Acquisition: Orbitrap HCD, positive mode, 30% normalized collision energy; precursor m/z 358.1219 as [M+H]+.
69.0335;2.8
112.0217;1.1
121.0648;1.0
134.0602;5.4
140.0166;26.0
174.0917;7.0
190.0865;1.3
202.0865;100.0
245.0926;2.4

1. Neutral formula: C18H19N3O3S
2. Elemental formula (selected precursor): C18H20N3O3S+
3. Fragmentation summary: 202.0865 C12H12NO2+, 174.0917 C11H12NO+, 140.0166 C6H6NOS+, 134.0602 C8H8NO+
4. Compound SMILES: COc1ccc(-c2nc(CCNC(=O)c3sc(C)nc3C)co2)cc1
